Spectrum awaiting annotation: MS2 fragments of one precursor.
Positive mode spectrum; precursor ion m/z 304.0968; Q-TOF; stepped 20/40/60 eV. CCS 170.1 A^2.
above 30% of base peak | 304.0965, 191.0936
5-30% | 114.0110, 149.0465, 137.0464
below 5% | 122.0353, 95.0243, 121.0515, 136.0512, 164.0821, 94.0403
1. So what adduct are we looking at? [M+H]+
2. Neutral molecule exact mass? 303.0887
3. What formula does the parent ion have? C14H15ClN5O+
4. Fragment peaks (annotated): 191.0936 C9H11N4O+, 149.0465 C6H5N4O+, 137.0464 C5H5N4O+, 122.0353 C5H4N3O+, 114.0110 C5H5ClN+
5. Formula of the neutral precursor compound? C14H14ClN5O
6. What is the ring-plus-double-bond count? 10
7. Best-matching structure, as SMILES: O=C(Nc1cncnc1N1CCCC1)c1cc(Cl)ccn1
